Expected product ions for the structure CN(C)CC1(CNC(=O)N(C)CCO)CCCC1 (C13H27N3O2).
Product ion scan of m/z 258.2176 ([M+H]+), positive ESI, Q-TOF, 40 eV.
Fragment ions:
'67.054','14' C5H7+; '74.060','21' C3H8NO+; '76.076','8' C3H10NO+; '81.070','6' C6H9+; '93.070','16' C7H9+; '95.086','100' C7H11+; '102.055','23' C4H8NO2+; '110.097','4' C7H12N+; '112.113','4' C7H14N+; '138.092','5' C8H12NO+; '140.144','9' C9H18N+; '183.150','94' C10H19N2O+
CCS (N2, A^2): 158.8
